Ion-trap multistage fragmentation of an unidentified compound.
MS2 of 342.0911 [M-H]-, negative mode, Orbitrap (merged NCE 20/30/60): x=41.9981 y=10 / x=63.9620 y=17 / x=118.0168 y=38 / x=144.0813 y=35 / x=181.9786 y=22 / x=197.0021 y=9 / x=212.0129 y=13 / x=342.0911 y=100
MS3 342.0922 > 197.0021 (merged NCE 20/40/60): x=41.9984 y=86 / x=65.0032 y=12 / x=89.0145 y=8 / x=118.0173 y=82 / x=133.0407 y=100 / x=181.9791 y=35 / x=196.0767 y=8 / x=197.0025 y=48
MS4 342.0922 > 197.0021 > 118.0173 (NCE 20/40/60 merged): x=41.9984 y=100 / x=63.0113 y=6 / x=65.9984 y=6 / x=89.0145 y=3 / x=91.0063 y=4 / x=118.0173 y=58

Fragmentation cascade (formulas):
C17H16N3O3S- -(C10H11N)-> C7H5N2O3S- -(CH3O2S)-> C6H2N2O-
Q: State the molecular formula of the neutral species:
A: C17H17N3O3S
Q: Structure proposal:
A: Cc1ccc2c(c1)CCC2NS(=O)(=O)c1cnc2onc(C)c2c1
